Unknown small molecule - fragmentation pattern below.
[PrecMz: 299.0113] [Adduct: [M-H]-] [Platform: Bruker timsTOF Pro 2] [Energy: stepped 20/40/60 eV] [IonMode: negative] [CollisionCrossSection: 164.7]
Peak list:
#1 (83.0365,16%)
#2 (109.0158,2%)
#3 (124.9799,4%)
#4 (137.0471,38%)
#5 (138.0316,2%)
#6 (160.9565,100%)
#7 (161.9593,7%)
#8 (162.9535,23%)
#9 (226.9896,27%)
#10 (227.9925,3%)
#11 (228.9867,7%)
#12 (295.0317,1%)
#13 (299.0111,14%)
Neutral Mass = 300.0181
Formula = C11H10Cl2N4O2
Smiles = CC(Oc1cccc(Cl)c1Cl)C(=O)Nc1nnc[nH]1
